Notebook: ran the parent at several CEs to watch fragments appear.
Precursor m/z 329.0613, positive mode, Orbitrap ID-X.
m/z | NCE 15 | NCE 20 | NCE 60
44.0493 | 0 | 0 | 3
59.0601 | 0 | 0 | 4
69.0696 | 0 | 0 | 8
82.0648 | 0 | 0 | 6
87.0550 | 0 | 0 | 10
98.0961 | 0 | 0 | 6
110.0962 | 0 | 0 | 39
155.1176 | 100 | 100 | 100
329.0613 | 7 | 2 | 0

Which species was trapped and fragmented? [M+H]+
Key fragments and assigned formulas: 155.1176 C8H15N2O+; 110.0962 C7H12N+
Which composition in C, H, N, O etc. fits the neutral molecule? C12H17BrN4O2
Please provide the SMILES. NC(=O)CN1CCC(COc2ncc(Br)cn2)CC1
